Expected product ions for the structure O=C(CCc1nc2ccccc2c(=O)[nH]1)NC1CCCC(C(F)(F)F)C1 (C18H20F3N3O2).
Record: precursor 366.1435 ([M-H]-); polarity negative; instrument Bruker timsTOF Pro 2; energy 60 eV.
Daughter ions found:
high: [171.0566]
mid: [158.0488	173.0725]
low: [199.0527]
Collision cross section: 185.1
